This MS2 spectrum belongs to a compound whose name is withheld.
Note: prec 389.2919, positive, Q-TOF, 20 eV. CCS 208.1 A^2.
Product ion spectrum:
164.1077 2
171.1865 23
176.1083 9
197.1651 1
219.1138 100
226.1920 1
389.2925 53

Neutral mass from [M+H]+: 389.2919 - 1.0073 = 388.2846 Da.
Considering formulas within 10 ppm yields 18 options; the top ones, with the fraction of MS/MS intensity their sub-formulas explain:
C15H36N10S +0.3 ppm, 100%
C19H37FN4O3 -0.9 ppm, 100%
C22H36N4O2 +2.1 ppm, 100%
C17H37ClN8 +4.3 ppm, 100%
C15H33FN10O +6.0 ppm, 93%
Fragment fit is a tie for C22H36N4O2 and C15H36N10S. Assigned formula C22H36N4O2 (+2.1 ppm, RDBE 7).
Product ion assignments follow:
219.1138 C12H15N2O2+, loss of C10H22N2
176.1083 C11H14NO+, loss of C11H23N3O
171.1865 C10H23N2+, loss of C12H14N2O2
For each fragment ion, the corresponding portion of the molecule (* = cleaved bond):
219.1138 *C(=O)NCc1ccccc1N1CCOCC1
176.1083 *Cc1ccccc1N1CCOCC1
171.1865 *N1CCN(CCC(C)(C)C)CC1
Conclusion: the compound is CC(C)(C)CCN1CCN(C(=O)NCc2ccccc2N2CCOCC2)CC1, formula C22H36N4O2.
